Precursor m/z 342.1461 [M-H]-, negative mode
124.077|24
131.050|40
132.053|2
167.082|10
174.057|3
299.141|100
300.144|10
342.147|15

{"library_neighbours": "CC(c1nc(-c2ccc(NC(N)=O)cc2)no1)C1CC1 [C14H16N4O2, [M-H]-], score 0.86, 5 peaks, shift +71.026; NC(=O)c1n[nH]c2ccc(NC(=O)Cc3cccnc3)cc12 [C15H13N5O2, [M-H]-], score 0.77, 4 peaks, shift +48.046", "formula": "C18H21N3O4", "fragments": "299.141 C17H19N2O3-, 131.050 C9H7O-, 124.077 C7H10NO-", "smiles": "Cc1cccc2cc(C(=O)NC3CCC(C(=O)NC(N)=O)CC3)oc12", "instrument": "Bruker timsTOF Pro 2", "collision_energy": "stepped 20/40/60 eV", "ccs": "198.0"}
